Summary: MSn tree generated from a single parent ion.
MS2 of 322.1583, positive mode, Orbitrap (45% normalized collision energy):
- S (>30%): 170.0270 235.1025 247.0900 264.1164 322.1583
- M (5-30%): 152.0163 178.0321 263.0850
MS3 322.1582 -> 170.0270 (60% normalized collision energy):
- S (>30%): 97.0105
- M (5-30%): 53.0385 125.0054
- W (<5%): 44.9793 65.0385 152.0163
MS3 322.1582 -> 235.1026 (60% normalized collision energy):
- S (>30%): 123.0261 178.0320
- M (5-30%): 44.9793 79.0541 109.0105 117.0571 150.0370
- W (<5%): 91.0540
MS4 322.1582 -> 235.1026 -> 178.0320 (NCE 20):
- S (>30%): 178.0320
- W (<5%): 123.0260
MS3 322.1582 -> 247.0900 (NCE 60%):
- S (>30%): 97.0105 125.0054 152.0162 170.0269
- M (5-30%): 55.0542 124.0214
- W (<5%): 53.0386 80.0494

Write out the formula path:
C16H24N3O2S+ -(C3H9NO)-> C13H15N2OS+
Give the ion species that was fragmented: [M+H]+
Elemental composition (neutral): C16H23N3O2S
Report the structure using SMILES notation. CCCCCc1nc2sc3c(c2c(=O)n1N)CC(C)(C)OC3
